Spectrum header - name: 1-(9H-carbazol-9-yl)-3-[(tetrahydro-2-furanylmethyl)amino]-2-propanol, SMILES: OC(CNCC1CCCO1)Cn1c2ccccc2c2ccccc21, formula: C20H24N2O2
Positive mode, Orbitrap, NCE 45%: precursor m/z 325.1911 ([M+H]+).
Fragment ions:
43.018|0.038 C2H3O+
57.070|0.031 C4H9+
67.054|0.053 C5H7+
70.065|0.074 C4H8N+
85.064|0.156 C5H9O+
114.091|0.037 C6H12NO+
158.117|0.060 C8H16NO2+
180.080|1.000 C13H10N+
206.096|0.199 C15H12N+
